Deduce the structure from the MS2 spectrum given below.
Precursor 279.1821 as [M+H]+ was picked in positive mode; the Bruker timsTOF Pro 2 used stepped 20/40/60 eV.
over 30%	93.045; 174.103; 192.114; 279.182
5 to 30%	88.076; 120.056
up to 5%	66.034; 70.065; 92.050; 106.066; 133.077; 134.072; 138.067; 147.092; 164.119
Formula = C14H22N4O2
Smiles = Cc1nccc(C(=O)NCC(C)(C)N2CCOCC2)n1
Name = 2-methyl-N-[2-methyl-2-(morpholin-4-yl)propyl]pyrimidine-4-carboxamide
